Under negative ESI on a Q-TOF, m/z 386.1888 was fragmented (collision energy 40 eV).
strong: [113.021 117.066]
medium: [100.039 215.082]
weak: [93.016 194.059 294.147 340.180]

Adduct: [M+HCOO]-
Formula: C17H25F2N3O2
Groups: alcohol, tertiary amine, urea, benzene ring, pyrrolidine, aryl fluoride
Smiles: c1(F)cc(C2C(NC(=O)NCCCO)CCN2C(C)C)ccc1F
